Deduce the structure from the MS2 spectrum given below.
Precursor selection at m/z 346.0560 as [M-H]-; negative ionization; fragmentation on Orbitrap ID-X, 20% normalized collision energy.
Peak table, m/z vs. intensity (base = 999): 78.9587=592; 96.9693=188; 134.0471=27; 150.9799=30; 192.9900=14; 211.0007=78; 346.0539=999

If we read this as [M-H]-, the neutral should be 346.0560 + 1.0073 = 347.0633 Da.
49 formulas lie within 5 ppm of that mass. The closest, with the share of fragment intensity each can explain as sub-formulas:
C11H14ClN5O6 0.0 ppm, 100%
C10H14N5O7P +0.6 ppm, 100%
C8H16F2N5O4PS +1.2 ppm, 100%
While C10H14N5O7P and C11H14ClN5O6 explain an equal share of the peaks, the assignment goes to C10H14N5O7P (+0.6 ppm, RDBE 7).
Formulas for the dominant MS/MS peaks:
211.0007 C5H8O7P-, loss of C5H5N5
96.9693 H2O4P-, loss of C10H11N5O3; dihydrogen phosphate
78.9587 O3P-, loss of C10H13N5O4; metaphosphate
Cleavage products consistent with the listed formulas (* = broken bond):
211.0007 *C1OC(COP(=O)(O)O)C(O)C1O
96.9693 *OP(=O)(O)O
78.9587 *P(=O)(O)O
Biosynthetic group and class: Carbohydrates; Nucleosides
Found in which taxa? Homo sapiens, Caenorhabditis elegans and 2 more
The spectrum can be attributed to 5'-adenylic acid, C10H14N5O7P, O1C(COP(=O)(O)O)C(O)C(O)C1n1cnc2c(N)ncnc21.
